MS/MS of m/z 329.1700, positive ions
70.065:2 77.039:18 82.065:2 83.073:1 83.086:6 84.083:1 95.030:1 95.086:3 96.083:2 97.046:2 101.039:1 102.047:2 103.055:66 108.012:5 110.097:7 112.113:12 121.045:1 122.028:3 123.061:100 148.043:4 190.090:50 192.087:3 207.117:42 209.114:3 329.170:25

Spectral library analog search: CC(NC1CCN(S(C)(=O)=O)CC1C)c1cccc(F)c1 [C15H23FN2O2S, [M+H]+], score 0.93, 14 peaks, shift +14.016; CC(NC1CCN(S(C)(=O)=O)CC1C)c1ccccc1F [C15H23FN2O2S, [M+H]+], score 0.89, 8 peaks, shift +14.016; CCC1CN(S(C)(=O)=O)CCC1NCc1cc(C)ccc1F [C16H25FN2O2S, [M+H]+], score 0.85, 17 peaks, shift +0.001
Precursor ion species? [M+H]+
Possible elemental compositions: C9H25FN8S2 (-0.1 ppm), C16H25FN2O2S (+2.0 ppm), C14H30FO3PS (-3.1 ppm), C17H26FO3P (+7.2 ppm), C13H29FN2O2S2 (-8.3 ppm); 41 CHNOPSFCl formulas within 10 ppm
Proposed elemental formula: C16H25FN2O2S
Which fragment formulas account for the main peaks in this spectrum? 190.090 C8H16NO2S+; 148.043 C5H10NO2S+; 123.061 C8H8F+; 112.113 C7H14N+; 110.097 C7H12N+; 108.012 C2H6NO2S+; 83.086 C6H11+; 77.039 C6H5+
Notable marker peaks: 77.039 = phenyl
Structural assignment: CCC1CN(S(C)(=O)=O)CCC1NC(C)c1cccc(F)c1
Which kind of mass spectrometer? Bruker timsTOF Pro 2
Which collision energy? 20/40/60 eV combined
CCS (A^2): 171.0
